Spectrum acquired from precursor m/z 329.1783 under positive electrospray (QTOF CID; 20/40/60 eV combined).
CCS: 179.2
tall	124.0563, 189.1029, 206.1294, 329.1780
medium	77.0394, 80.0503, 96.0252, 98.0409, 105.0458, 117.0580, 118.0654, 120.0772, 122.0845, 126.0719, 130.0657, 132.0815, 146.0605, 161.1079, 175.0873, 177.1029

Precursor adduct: [M+H]+. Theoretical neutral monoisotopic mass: 328.1699. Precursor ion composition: C18H22FN4O+. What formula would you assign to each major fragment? 206.1294 C11H16N3O+, 189.1029 C11H13N2O+, 124.0563 C7H7FN+. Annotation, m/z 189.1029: C11H13N2O+. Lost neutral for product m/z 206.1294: C7H6FN. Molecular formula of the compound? C18H21FN4O. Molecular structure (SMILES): CC(NCC1CC(=O)N(C)C1c1ccncc1)c1cncc(F)c1. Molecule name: (4S,5R)-4-({[1-(5-fluoropyridin-3-yl)ethyl]amino}methyl)-1-methyl-5-(pyridin-4-yl)pyrrolidin-2-one.
